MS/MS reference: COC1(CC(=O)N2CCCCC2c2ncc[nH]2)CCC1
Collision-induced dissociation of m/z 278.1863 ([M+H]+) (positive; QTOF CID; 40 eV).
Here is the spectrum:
Product m/z = 69.046; 84.082; 85.066; 95.050; 107.061; 135.092; 152.119; 178.098
Rel. Int. = 30; 100; 20; 16; 8; 46; 11; 19
